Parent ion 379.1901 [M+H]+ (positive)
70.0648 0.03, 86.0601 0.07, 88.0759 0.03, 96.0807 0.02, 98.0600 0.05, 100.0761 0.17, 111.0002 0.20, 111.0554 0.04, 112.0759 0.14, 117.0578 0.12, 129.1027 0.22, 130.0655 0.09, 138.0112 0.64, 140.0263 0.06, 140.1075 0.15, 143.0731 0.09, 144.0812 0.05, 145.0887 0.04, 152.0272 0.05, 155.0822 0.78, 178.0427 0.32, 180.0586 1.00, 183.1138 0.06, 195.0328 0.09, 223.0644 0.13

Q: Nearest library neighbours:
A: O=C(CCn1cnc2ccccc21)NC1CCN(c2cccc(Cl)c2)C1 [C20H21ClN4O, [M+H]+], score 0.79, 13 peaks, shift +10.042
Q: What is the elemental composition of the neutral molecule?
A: C19H27ClN4O2
Q: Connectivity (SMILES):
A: O=C(NC1CCN(c2ccc(Cl)cc2)C1)N1CCC(N2CCOCC2)C1
Q: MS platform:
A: Bruker timsTOF Pro 2
Q: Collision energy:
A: 60 eV
Q: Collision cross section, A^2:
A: 199.3
